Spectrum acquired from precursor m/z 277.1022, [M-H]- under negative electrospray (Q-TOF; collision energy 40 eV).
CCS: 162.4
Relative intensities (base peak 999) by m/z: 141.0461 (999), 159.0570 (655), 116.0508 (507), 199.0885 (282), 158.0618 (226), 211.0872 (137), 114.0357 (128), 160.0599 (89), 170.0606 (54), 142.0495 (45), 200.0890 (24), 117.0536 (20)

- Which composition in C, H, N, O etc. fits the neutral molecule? C14H18N2O2S
- Structure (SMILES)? CSC(CO)C(C)NC(=O)c1cccc2cc[nH]c12
- Name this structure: N-[4-hydroxy-3-(methylsulfanyl)butan-2-yl]-1H-indole-7-carboxamide
